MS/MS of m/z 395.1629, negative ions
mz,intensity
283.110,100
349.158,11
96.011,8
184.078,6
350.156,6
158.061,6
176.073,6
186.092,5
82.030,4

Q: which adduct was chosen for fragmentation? [M+HCOO]-. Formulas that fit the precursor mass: C16H25F3N2OS (+2.1 ppm), C13H27ClN6OS (-2.5 ppm), C21H22N2O3 (+4.7 ppm), C13H23F5N2O3 (+5.2 ppm), C18H23F5O (-6.3 ppm); 54 CHNOPSFCl formulas within 10 ppm. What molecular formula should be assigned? C21H22N2O3. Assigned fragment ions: 349.158 C21H21N2O3-, 283.110 C16H15N2O3-, 184.078 C12H10NO-, 176.073 C10H10NO2-, 158.061 C10H8NO-. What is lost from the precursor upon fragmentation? CH2O2 (formic acid from the adduct) to 349.158. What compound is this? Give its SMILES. O=C(CN1C(=O)C2C3C=CC(C3)C2C1=O)Nc1cccc2c1CCCC2. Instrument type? Bruker timsTOF Pro 2. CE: 40 eV. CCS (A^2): 196.4.
